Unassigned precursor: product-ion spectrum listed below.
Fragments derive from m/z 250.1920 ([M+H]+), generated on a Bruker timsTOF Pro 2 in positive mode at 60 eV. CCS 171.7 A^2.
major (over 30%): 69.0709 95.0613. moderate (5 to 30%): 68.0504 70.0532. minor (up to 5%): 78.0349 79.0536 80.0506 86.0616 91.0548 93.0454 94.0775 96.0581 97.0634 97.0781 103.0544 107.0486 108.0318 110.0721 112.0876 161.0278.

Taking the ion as [M+H]+, the neutral mass is 250.1920 - 1.0073 = 249.1847 Da.
Within 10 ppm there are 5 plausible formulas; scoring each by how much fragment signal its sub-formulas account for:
C11H24FN3O2 -2.1 ppm, 89%
C14H23N3O +2.5 ppm, 99%
C12H28NO2P -4.2 ppm, 83%
C13H28ClNO -4.9 ppm, 2%
C7H20FN9 +8.6 ppm, 32%
Fragment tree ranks C14H23N3O first (+2.5 ppm, RDBE 5).
Given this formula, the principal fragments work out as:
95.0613 C5H7N2+, loss of C9H17NO
78.0349 C5H4N+, loss of C9H20N2O
69.0709 C5H9+, loss of C9H15N3O
68.0504 C4H6N+, loss of C10H18N2O
Fragment-to-structure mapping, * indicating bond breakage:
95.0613 *c1c(C)n[nH]c1C
69.0709 *C(C)CC(*)C
The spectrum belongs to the C14H23N3O compound Cc1n[nH]c(C)c1NC(=O)C1CC(C)CC(C)C1.
